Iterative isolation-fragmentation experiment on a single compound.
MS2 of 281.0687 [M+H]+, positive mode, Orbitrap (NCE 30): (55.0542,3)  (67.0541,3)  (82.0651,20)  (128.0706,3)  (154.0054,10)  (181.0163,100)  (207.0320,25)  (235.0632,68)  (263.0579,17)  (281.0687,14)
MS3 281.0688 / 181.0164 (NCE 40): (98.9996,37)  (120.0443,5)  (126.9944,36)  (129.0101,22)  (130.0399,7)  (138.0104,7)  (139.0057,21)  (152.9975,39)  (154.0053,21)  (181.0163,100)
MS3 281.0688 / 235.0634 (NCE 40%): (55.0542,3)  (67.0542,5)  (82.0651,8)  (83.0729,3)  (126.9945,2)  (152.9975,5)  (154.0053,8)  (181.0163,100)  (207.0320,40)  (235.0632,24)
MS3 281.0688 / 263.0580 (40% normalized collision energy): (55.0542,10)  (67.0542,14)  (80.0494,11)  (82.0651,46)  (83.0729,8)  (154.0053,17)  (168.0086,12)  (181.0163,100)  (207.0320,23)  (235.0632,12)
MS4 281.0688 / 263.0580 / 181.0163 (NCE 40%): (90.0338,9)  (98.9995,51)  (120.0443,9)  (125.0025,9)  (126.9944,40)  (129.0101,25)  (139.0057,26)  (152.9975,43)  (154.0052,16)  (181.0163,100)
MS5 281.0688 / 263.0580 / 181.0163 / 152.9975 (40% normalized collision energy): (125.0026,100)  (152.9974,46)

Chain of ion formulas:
C13H14ClN2O3+, minus C5H8O2 gives C8H6ClN2O+
C13H14ClN2O3+, minus CH2O2 gives C12H12ClN2O+
C13H14ClN2O3+, minus H2O gives C13H12ClN2O2+, minus C5H6O gives C8H6ClN2O+, minus CH2N gives C7H4ClNO+
Question: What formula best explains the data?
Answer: C13H13ClN2O3
Question: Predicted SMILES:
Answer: O=C(O)C1CCN(c2noc3ccc(Cl)cc23)CC1
